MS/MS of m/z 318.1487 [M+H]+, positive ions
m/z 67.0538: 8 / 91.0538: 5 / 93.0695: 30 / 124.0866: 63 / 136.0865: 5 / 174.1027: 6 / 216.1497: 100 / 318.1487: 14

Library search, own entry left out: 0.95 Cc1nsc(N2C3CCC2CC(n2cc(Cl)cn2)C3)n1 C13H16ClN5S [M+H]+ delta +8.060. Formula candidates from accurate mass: C11H17F2N7O2 (+0.8 ppm), C16H20ClN5 (+2.2 ppm), C18H20FNO3 (-4.1 ppm), C8H24ClN7O2S (+4.3 ppm); 22 CHNOPSFCl formulas within 5 ppm. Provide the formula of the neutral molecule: C16H20ClN5. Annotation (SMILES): Cc1ncnc(N2C3CCC2CC(n2cc(Cl)cn2)C3)c1C. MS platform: Orbitrap ID-X. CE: NCE 45.
